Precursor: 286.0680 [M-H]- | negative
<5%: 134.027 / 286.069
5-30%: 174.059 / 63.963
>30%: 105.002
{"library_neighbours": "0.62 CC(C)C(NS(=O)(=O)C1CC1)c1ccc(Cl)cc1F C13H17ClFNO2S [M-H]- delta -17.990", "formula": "C13H18ClNO2S", "rdbe": "5", "groups": "sulfonamide; benzene ring; aryl chloride", "smiles": "CC(C)C(NS(=O)(=O)C1CC1)c1ccccc1Cl", "name": "N-[1-(2-chlorophenyl)-2-methylpropyl]cyclopropanesulfonamide", "instrument": "Bruker timsTOF Pro 2", "collision_energy": "40 eV", "ccs": "162.0"}
